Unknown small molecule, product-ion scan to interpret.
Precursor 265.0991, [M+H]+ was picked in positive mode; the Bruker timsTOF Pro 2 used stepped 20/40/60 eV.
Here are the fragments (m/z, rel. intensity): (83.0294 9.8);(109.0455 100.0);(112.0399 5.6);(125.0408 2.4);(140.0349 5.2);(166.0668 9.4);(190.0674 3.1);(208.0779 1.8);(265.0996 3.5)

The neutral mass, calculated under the [M+H]+ assumption, is 265.0991 - 1.0073 = 264.0918 Da.
Mass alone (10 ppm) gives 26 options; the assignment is C13H13FN2O3, error +3.0 ppm, RDBE 8.
The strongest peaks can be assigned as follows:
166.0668 C9H9FNO+, loss of C4H5NO2
140.0349 C6H6NO3+, loss of C7H8FN
112.0399 C5H6NO2+, loss of C8H8FNO
109.0455 C7H6F+, loss of C6H8N2O3; fluorobenzyl
These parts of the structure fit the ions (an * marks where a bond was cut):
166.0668 *CC(=O)NCc1ccccc1F
140.0349 *C(=O)COc1cc(C)on1
112.0399 *COc1cc(C)on1
109.0455 *Cc1ccccc1F
Everything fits Cc1cc(OCC(=O)NCc2ccccc2F)no1, a C13H13FN2O3 molecule.
